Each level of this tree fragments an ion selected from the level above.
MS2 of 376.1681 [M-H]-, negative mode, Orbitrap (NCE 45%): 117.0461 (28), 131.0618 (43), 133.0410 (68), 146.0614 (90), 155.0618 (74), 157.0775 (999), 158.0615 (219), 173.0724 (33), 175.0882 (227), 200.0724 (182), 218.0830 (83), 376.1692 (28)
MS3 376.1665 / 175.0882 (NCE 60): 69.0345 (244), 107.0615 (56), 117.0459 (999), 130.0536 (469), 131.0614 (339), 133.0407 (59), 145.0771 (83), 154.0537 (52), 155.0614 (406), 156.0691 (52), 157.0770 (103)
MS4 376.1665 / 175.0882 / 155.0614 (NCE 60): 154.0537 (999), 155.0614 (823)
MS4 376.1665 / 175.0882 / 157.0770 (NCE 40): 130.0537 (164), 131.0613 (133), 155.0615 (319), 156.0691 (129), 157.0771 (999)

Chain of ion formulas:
C22H22N3O3-, minus C12H11NO2 gives C10H11N2O-, minus H4O gives C10H7N2-
C22H22N3O3-, minus C12H11NO2 gives C10H11N2O-, minus H2O gives C10H9N2-
Question: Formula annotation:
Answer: C22H23N3O3
Question: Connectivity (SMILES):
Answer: C1(=O)Cc2cc(CCCC(=O)Nc3ccccc3N3CCCC3=O)ccc2N1
